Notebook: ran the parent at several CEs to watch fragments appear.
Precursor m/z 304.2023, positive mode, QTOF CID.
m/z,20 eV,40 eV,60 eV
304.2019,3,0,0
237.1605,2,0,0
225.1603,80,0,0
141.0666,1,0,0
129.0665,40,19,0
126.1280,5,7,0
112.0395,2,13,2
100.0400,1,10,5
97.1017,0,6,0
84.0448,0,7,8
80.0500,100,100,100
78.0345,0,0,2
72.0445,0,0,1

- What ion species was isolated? [M+H]+
- Elemental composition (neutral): C17H25N3O2
- Please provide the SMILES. O=C(NCc1ccc[nH]1)C1CC(=O)N(C2CCCCCC2)C1
- Library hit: 1-cycloheptyl-5-oxo-N-[(1H-pyrrol-2-yl)methyl]pyrrolidine-3-carboxamide
